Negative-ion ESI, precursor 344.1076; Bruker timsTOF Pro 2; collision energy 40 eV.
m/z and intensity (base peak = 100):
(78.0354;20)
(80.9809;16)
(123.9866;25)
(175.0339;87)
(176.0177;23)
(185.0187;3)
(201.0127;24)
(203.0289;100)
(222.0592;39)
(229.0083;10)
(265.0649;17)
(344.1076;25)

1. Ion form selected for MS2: [M-H]-
2. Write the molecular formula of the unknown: C17H19N3O3S
3. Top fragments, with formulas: 222.0592 C11H12NO2S-, 203.0289 C10H7N2OS-, 201.0127 C10H5N2OS-, 175.0339 C9H7N2S-, 123.9866 C5H2NOS-
4. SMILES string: CC1CN(C(=O)c2sccc2NC(=O)c2ccncc2)CC(C)O1
